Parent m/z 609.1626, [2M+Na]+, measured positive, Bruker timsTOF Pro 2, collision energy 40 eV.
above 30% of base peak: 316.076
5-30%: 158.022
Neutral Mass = 293.0863
Formula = C15H13F2NO3
